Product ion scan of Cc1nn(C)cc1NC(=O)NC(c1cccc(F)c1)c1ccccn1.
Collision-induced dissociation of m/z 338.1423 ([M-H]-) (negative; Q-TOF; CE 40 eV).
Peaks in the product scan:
78.0357 61
95.0300 435 C6H4F-
95.0376 62
95.0513 94
103.0305 999 C6H3N2-
110.0714 86 C5H8N3-
120.0240 470 C7H3FN-
120.0551 22 C6H6N3-
176.0813 23
189.0791 45
199.0652 53
201.0833 620 C12H10FN2-
227.0628 325 C13H8FN2O-
